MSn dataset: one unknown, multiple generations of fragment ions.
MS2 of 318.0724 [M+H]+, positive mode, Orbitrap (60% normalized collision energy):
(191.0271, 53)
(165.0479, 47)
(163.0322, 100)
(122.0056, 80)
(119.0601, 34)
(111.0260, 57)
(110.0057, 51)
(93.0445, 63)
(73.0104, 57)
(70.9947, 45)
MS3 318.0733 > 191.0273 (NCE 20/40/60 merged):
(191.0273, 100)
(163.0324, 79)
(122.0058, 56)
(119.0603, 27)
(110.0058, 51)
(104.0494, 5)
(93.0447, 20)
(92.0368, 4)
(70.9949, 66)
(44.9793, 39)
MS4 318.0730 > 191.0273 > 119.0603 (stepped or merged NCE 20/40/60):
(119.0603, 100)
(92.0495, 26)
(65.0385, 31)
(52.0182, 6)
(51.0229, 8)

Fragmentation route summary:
C15H16N3OS2+ -(C6H9NS)-> C9H7N2OS+
{"formula": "C15H15N3OS2", "smiles": "Cc1nc(-n2cccc2)sc1C(=O)NCCc1ccsc1"}
